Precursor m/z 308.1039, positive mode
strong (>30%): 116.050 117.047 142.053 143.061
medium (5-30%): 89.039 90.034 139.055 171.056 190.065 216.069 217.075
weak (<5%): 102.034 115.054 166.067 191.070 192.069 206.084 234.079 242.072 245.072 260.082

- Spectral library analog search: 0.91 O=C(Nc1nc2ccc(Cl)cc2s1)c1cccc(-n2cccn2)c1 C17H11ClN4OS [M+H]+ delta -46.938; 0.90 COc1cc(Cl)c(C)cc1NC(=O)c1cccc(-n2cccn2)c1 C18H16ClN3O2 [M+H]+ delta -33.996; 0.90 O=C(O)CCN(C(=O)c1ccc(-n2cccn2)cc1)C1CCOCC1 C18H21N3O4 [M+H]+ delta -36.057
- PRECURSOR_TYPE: [M+H]+
- Neutral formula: C17H13N3O3
- double_bond_equivalents: 13
- What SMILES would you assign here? O=C(O)c1cccc(NC(=O)c2cccc(-n3cccn3)c2)c1
- Common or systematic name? 3-[3-(1H-pyrazol-1-yl)benzamido]benzoic acid
- MS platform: Bruker timsTOF Pro 2
- Collision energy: 60 eV
- CCS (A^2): 164.7
